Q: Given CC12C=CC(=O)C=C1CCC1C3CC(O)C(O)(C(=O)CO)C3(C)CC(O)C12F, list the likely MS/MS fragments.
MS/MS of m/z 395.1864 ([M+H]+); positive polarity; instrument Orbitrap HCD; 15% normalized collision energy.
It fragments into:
tall (30-100%):
375.180 [C21H27O6+] 357.169 [C21H25O5+] 339.158 [C21H23O4+] 321.148 [C21H21O3+] 293.154 237.127 [C17H17O+] 225.127 [C16H17O+]
medium (5-30%):
147.080 [C10H11O+]
